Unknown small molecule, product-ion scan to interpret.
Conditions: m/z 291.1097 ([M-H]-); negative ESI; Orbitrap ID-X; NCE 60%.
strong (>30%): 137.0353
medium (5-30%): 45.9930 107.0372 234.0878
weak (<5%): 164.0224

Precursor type [M-H]-; M(neutral) = 291.1097 + 1.0073 = 292.1170 Da.
13 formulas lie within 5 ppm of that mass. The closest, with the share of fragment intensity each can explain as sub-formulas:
C13H16N4O4 -0.6 ppm, 100%
C8H17ClN8O2 +2.3 ppm, 100%
C8H16F4N4O3 +3.8 ppm, 18%
C10H17FN4O5 -4.5 ppm, 91%
Result: C13H16N4O4 (-0.6 ppm, RDBE 8). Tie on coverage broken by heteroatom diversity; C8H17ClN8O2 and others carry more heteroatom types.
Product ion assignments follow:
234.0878 C11H12N3O3-, loss of C2H3NO
137.0353 C6H5N2O2-, loss of C7H10N2O2
45.9930 NO2-, loss of C13H15N3O2
Matched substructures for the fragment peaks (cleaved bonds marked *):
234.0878 *N1CCCC1C(=O)Nc1ccc([N+](=O)[O-])cc1
137.0353 *Nc1ccc([N+](=O)[O-])cc1
Taken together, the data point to Glycyl-N-(4-nitrophenyl)-L-prolinamide (C13H16N4O4; NCC(=O)N1CCCC1C(=O)Nc1ccc([N+](=O)[O-])cc1).
